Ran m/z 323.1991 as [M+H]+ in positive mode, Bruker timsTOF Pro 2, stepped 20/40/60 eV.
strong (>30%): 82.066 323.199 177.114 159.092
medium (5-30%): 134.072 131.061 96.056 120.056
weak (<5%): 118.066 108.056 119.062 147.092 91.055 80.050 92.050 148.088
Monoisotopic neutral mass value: 322.1906. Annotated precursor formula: C18H23N6+. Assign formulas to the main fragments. 177.114 C9H13N4+; 159.092 C10H11N2+; 134.072 C7H8N3+; 131.061 C8H7N2+; 120.056 C6H6N3+; 108.056 C5H6N3+; 96.056 C4H6N3+; 82.066 C5H8N+. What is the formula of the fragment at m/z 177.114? C9H13N4+. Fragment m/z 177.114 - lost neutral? C9H10N2. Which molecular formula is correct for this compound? C18H22N6. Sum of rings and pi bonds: 11. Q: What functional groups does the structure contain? tertiary amine; aniline nitrogen; benzene ring; pyrrolidine; imidazole; pyrimidine. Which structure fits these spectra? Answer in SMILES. CCn1c(CN2CCC(Nc3ncccn3)C2)nc2ccccc21. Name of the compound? N-{1-[(1-ethyl-1H-1,3-benzodiazol-2-yl)methyl]pyrrolidin-3-yl}pyrimidin-2-amine.
